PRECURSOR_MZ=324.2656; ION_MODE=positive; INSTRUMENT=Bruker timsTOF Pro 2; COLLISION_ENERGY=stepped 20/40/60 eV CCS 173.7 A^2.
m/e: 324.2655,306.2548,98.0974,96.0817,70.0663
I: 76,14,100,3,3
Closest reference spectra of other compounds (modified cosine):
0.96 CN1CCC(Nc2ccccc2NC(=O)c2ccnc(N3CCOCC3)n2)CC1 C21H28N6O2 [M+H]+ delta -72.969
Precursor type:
[M+H]+
neutral_monoisotopic_mass:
323.2573
What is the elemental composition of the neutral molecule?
C18H33N3O2
Fragment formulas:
306.2548 C18H32N3O+, 98.0974 C6H12N+, 70.0663 C4H8N+
Which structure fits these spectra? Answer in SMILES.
CN1CCCC(N2CCN(C(=O)CC3(O)CCCCC3)CC2)C1
